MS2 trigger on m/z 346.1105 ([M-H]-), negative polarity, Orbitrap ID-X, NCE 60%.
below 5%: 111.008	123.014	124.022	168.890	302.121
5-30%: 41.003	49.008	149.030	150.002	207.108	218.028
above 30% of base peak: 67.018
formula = C18H21NO4S
name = CaCCinh-A01
smiles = CC(C)(C)C1CCc2c(sc(NC(=O)c3ccco3)c2C(=O)O)C1
